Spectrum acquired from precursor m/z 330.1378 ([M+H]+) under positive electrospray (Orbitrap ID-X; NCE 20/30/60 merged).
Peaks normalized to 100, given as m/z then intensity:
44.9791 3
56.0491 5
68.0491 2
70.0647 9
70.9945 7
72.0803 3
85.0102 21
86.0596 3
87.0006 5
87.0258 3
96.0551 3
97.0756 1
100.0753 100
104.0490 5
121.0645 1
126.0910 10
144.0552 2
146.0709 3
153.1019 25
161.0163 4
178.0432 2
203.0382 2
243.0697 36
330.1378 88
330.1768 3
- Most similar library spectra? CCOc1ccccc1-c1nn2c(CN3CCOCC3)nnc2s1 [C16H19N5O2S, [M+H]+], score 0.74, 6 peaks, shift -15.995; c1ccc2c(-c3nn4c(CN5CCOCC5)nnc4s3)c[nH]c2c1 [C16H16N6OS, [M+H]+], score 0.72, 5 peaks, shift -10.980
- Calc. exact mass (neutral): 329.1310
- Suggest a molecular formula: C16H19N5OS
- What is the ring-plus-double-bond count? 10
- Functional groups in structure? tertiary amine; benzene ring; morpholine
- Structure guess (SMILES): c1ccc(-c2nnc3sc(CCCN4CCOCC4)nn23)cc1
